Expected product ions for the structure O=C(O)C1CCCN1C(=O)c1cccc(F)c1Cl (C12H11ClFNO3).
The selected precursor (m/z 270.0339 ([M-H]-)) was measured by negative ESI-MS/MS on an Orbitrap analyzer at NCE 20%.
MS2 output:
# low abundance, 0-5%
162.0357 [C9H5FNO-]
# less abundant, 5-30%
190.0669 [C11H9FNO-]
# abundant, 30-100%
128.9911 [C6H3ClF-]	270.0331 [C12H10ClFNO3-]
